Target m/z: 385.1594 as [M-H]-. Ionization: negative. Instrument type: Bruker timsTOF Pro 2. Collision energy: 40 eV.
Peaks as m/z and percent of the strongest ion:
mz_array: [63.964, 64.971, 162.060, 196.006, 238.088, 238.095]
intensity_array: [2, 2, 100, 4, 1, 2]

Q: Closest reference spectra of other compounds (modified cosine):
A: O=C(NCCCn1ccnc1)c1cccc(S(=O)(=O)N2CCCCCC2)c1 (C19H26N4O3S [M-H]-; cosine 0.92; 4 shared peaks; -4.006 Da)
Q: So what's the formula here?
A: C21H26N2O3S
Q: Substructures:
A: amide; sulfonamide; benzene ring
Q: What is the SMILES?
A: O=C(NCCc1ccccc1)c1cccc(S(=O)(=O)N2CCCCCC2)c1
